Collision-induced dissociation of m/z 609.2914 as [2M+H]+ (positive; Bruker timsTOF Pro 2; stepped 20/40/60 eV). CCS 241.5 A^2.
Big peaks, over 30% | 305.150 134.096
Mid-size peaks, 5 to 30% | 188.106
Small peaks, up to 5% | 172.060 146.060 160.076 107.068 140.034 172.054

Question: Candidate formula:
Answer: C16H20N2O4
Question: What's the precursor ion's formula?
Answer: C32H41N4O8+
Question: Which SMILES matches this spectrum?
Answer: CCc1ccc(N2CC(C(=O)NCC(=O)OC)CC2=O)cc1
Question: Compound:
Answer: methyl 2-{[1-(4-ethylphenyl)-5-oxopyrrolidin-3-yl]formamido}acetate
